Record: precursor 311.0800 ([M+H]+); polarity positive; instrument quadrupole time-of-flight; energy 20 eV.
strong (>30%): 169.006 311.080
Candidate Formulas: C13H7FN8O (+0.1 ppm), C14H15ClN2O4 (+2.2 ppm), C9H15ClF4N2O3 (+6.4 ppm), C14H15ClF4O (-6.6 ppm); 66 CHNOPSFCl formulas within 10 ppm
Formula: C14H15ClN2O4
Fragments: 169.006 C8H6ClO2+
Smiles: c1(Cl)ccc(C(=O)N2CC3(CN(C)C(=O)O3)C2)c(OC)c1
